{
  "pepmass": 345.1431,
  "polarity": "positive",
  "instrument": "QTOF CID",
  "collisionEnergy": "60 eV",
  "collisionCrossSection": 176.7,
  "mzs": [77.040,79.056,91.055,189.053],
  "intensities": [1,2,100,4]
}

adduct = [M+H]+
candidate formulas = C11H23ClF2N6S (-0.9 ppm), C16H19F3N2O3 (+3.0 ppm), C9H22F2N8S2 (-5.4 ppm), C11H17F5N6O (-7.5 ppm), C13H20N4O7 (+7.6 ppm); 71 CHNOPSFCl formulas within 10 ppm
formula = C16H19F3N2O3
smiles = O=C(NCc1ccccc1OCC(F)(F)F)NC1CC2CCC1O2
